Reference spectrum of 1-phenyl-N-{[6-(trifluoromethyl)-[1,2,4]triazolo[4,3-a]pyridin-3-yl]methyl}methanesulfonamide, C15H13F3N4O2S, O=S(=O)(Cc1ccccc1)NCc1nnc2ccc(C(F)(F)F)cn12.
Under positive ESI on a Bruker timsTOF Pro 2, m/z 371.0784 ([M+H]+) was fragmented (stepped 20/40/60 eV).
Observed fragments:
#Ion m/z,Relative intensity,Annotation
91.0548,0.18,
135.0300,0.11,
146.0223,0.07,
162.0406,0.16,
188.0442,0.36,C7H5F3N3+
215.0546,0.46,C8H6F3N4+
263.0213,0.22,C8H6F3N4OS+
371.0792,1.00,C15H14F3N4O2S+
CCS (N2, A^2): 174.8
